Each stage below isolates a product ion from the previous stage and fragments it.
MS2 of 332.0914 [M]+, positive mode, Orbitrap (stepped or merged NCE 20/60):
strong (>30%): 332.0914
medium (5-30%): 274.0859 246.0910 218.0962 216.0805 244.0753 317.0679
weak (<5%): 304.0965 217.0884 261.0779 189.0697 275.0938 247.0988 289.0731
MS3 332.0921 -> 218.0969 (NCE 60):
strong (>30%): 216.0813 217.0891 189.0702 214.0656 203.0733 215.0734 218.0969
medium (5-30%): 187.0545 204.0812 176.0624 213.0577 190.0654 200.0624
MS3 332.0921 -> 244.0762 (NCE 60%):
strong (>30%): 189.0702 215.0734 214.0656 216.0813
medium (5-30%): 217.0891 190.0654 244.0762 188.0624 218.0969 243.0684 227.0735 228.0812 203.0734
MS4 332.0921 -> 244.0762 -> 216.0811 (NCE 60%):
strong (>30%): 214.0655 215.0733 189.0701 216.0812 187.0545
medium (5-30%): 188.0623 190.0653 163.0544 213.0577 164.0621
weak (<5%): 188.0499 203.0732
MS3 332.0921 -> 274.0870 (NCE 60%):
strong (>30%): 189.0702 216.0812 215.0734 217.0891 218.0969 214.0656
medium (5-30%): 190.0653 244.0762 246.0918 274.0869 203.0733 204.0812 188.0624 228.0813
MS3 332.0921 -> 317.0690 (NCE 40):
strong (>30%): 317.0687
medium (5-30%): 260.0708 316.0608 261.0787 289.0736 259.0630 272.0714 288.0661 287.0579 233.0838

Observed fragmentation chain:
C20H14NO4+ -(C3H4O3)-> C17H10NO+ -(CO)-> C16H10N+
C20H14NO4+ -(C2H2O2)-> C18H12NO2+
C20H14NO4+ -(CH3)-> C19H11NO4+
Q: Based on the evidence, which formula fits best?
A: C20H14NO4+
Q: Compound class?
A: Quaternary benzophenanthridine alkaloids
Q: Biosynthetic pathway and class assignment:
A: Alkaloids; Tyrosine alkaloids
Q: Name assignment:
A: Sanguinarine
Q: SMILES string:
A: C[n+]1cc2c3c(ccc2c2ccc4cc5c(cc4c21)OCO5)OCO3
